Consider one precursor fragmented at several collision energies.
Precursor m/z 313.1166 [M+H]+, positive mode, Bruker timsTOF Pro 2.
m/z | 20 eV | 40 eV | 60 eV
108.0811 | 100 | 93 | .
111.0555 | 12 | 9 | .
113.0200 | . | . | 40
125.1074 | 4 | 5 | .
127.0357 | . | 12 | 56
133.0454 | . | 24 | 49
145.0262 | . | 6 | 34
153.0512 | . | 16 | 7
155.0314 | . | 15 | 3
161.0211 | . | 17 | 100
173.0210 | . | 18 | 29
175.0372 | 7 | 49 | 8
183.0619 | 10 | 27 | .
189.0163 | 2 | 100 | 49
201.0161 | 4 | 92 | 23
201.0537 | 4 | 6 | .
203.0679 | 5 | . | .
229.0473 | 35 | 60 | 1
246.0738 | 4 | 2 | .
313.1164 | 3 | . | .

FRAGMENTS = 229.0473 C11H8F3O2+, 201.0161 C9H4F3O2+, 189.0163 C8H4F3O2+, 183.0619 C10H9F2O+, 175.0372 C8H6F3O+, 173.0210 C8H4F3O+, 161.0211 C7H4F3O+, 153.0512 C9H7F2+
FORMULA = C15H15F3N2O2
SMILES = C=CCOc1ccc(C(F)(F)F)cc1C(=O)NCC(C)C#N
NAME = N-(2-cyano-2-methylethyl)-2-(prop-2-en-1-yloxy)-5-(trifluoromethyl)benzamide
